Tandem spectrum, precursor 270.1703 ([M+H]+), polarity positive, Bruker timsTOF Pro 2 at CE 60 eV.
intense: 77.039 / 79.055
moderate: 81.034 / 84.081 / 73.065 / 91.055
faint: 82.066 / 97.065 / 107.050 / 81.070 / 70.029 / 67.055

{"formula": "C14H23NO4", "smiles": "CC1(C)CN(C(=O)C2CC3CCC2O3)CC(CO)O1", "name": "rac-{6,6-dimethyl-4-[(1R,2S,4S)-7-oxabicyclo[2.2.1]heptane-2-carbonyl]morpholin-2-yl}methanol"}
